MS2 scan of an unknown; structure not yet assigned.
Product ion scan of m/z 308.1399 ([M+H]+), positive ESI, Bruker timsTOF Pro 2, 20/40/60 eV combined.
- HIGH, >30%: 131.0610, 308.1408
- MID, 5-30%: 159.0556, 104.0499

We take [M+H]+, so the intact neutral weighs 308.1399 - 1.0073 = 307.1326 Da.
A 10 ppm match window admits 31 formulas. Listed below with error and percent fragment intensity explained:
C18H17N3O2 +1.8 ppm, 100%
C15H18FN3O3 -1.9 ppm, 100%
C11H14FN9O +6.8 ppm, 100%
Fragment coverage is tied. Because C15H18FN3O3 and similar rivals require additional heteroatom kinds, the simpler C18H17N3O2 is chosen (+1.8 ppm; RDBE 12).
Interpreting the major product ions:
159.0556 C9H7N2O+, loss of C9H11NO
131.0610 C8H7N2+, loss of C10H11NO2
104.0499 C7H6N+, loss of C11H12N2O2
Everything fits CC1CN(C(=O)Cc2c[nH]c3ncccc23)c2ccccc2O1, a C18H17N3O2 molecule.
